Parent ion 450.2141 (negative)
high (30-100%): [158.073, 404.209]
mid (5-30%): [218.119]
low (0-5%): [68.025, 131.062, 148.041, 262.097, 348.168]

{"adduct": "[M+HCOO]-", "neutral_mass": "405.2165", "formula": "C23H27N5O2", "neutral_losses": "CH2O2 (formic acid from the adduct) to 404.209", "smiles": "Cc1cc(CNc2ccc(C(=O)N3CC(C)OC(C)C3)cc2)ccc1-n1cncn1", "instrument": "Bruker timsTOF Pro 2", "collision_energy": "40 eV", "ccs": "223.3"}
